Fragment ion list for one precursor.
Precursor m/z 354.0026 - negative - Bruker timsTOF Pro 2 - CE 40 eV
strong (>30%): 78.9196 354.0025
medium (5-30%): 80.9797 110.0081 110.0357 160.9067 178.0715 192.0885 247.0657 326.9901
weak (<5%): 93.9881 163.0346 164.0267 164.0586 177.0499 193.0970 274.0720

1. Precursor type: [M-H]-
2. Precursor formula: C12H13BrN5OS-
3. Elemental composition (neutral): C12H14BrN5OS
4. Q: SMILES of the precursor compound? O=C(c1c[nH]nn1)N1CCN(Cc2ccc(Br)s2)CC1
5. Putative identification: 1-[(5-bromothiophen-2-yl)methyl]-4-(1H-1,2,3-triazole-4-carbonyl)piperazine
